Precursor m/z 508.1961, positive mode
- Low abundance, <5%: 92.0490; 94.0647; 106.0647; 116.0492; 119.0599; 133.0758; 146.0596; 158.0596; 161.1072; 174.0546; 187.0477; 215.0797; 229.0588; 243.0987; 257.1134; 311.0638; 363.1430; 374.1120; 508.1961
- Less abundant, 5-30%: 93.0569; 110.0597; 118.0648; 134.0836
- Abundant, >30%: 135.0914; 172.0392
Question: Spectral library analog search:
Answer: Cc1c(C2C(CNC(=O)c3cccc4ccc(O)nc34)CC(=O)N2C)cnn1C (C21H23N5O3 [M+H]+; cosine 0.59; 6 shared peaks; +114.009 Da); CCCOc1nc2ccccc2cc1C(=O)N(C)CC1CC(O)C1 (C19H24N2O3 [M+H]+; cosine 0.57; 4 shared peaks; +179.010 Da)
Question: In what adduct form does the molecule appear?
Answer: [M+H]+
Question: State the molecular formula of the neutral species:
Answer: C27H24F3N5O2
Question: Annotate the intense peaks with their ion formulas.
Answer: 172.0392 C10H6NO2+, 135.0914 C8H11N2+, 118.0648 C8H8N+
Question: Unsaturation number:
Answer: 17
Question: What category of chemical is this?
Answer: Benzene and substituted derivatives / Anilides
Question: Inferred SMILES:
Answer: O=C(Nc1cc(C(F)(F)F)ccc1N1CCN(Cc2ccccn2)CC1)c1ccc(-c2ccncc2)o1
Question: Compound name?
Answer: SPHINX31
Question: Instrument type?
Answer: Orbitrap ID-X
Question: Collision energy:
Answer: NCE 45
